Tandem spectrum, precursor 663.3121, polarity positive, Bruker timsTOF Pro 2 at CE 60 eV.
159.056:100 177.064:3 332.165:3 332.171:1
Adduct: [2M+H]+
Neutral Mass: 331.1532
Formula: C17H21N3O4
Precursor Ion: C34H43N6O8+
Name: 3-[1-(1-methyl-1H-1,3-benzodiazol-5-yl)-N-[(oxolan-2-yl)methyl]formamido]propanoic acid
Smiles: Cn1cnc2cc(C(=O)N(CCC(=O)O)CC3CCCO3)ccc21
